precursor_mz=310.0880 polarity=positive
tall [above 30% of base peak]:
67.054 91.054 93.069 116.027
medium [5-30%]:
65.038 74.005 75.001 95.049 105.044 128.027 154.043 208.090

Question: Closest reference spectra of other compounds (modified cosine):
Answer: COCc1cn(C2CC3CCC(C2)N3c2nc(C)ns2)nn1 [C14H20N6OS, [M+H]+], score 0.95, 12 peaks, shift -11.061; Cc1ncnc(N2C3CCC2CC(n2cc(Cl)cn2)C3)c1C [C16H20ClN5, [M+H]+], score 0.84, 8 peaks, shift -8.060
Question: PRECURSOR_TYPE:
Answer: [M+H]+
Question: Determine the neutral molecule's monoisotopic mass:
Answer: 309.0815
Question: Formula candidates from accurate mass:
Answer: C13H16ClN5S (-2.5 ppm), C16H14F3NS (+2.6 ppm), C7H15ClF3N5O3 (-2.7 ppm), C8H10F3N7O3 (+3.2 ppm), C9H19Cl2F2N3O2 (-4.9 ppm); 28 CHNOPSFCl formulas within 5 ppm
Question: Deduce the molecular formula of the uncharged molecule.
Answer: C13H16ClN5S
Question: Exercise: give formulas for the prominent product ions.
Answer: 116.027 C3H6N3S+, 93.069 C7H9+, 67.054 C5H7+
Question: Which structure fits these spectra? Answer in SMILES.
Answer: Cc1nsc(N2C3CCC2CC(n2cc(Cl)cn2)C3)n1
Question: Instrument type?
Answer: Orbitrap ID-X
Question: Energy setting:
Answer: NCE 60%
